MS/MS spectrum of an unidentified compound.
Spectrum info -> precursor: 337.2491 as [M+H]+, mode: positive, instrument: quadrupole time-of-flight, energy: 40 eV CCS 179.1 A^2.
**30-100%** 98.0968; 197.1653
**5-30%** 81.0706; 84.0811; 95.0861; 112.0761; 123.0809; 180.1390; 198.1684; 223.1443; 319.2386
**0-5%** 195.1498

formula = C19H32N2O3
smiles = O=C(CC1CCCCC1O)N1CCC(CN2CCCCC2=O)CC1
